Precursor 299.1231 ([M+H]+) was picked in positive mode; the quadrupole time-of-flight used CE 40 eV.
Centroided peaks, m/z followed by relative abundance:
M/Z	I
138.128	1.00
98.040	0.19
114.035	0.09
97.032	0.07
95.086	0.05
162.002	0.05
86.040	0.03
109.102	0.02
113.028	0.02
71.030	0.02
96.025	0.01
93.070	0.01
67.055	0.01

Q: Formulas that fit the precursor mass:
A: C14H19FN2O2S (+2.3 ppm), C9H14F4N6O (-2.3 ppm), C9H20ClFN6S (+5.2 ppm), C10H19FN2O7 (-6.1 ppm); 36 CHNOPSFCl formulas within 10 ppm
Q: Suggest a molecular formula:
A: C14H19FN2O2S
Q: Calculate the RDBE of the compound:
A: 6
Q: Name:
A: 2-[(5-fluoropyridin-3-yl)sulfonyl]-2-azaspiro[4.5]decane
Q: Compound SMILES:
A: O=S(=O)(c1cncc(F)c1)N1CCC2(CCCCC2)C1
